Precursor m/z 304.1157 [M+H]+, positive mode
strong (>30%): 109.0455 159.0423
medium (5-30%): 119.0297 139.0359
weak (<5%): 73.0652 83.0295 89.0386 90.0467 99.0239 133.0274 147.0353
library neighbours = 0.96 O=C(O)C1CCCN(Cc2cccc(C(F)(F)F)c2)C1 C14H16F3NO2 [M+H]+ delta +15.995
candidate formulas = C14H16F3NO3 (+0.6 ppm), C9H22FN3O3S2 (-0.8 ppm), C12H15F6NO (+8.7 ppm); 40 CHNOPSFCl formulas within 10 ppm
formula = C14H16F3NO3
precursor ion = C14H17F3NO3+
fragments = 159.0423 C8H6F3+, 139.0359 C8H5F2+, 119.0297 C8H4F+
rdbe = 6
smiles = COC(=O)C(C)(C)NC(=O)Cc1ccc(C(F)(F)F)cc1
instrument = Bruker timsTOF Pro 2
collision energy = 60 eV
ccs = 164.5
